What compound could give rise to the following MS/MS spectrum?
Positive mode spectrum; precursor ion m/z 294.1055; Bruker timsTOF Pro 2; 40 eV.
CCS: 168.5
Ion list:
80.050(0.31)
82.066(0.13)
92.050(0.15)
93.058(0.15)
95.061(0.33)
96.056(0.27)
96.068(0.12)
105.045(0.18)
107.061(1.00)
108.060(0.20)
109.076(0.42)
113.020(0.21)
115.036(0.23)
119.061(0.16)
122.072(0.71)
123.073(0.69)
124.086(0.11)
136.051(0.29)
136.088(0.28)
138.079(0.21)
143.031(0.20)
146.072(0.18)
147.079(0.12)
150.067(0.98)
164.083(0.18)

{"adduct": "[M+H]+", "neutral_mass": "293.0976", "formula": "C14H13F2N3O2", "groups": "amide; benzene ring; pyrazole; aryl fluoride", "smiles": "O=C(COc1ccc(F)c(F)c1)Nc1n[nH]cc1C1CC1"}
